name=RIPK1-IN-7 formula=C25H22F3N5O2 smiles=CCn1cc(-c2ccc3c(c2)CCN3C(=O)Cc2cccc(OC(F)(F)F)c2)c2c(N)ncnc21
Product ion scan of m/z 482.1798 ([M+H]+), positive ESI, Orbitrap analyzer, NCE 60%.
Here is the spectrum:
strong (>30%): 280.156 278.140 252.137
medium (5-30%): 482.179 284.127 279.148 263.129 251.117 250.109 224.106 208.087 175.037
weak (<5%): 267.124 236.118 235.099
